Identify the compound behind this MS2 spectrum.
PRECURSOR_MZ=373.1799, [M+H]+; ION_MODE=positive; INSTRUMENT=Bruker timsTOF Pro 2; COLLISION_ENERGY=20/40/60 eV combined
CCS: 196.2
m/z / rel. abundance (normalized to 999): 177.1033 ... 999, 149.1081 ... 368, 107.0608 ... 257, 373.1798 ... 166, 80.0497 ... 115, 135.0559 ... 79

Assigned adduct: [M+H]+. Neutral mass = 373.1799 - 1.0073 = 372.1726 Da.
formula_candidates=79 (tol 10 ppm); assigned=C20H25ClN4O; error=+2.5 ppm; rdbe=10
MS2 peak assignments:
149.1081 C9H13N2+, loss of C11H13ClN2O
135.0559 C7H7N2O+, loss of C13H19ClN2
107.0608 C6H7N2+, loss of C14H19ClN2O
80.0497 C5H6N+, loss of C15H20ClN3O
Bond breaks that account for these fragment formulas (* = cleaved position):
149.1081 *c1cnn(CCC)c1C1CC1
Structure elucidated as c1ccc(N2CCC(NC(=O)c3cnn(CCC)c3C3CC3)C2)cc1Cl; its formula is C20H25ClN4O.
